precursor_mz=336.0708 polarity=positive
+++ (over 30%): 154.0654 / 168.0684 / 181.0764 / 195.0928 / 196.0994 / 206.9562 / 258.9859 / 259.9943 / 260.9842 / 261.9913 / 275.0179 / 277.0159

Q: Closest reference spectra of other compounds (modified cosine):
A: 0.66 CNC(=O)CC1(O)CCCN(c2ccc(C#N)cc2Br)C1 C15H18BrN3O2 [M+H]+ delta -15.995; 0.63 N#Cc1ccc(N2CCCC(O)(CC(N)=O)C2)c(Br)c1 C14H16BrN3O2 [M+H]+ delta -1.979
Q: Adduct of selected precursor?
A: [M+H]+
Q: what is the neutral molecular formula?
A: C15H18BrN3O
Q: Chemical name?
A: 3-[1-(4-bromo-2-cyanophenyl)piperidin-3-yl]propanamide
Q: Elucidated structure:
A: N#Cc1cc(Br)ccc1N1CCCC(CCC(N)=O)C1
Q: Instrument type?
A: Bruker timsTOF Pro 2
Q: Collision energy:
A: 60 eV
Q: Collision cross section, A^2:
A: 167.1
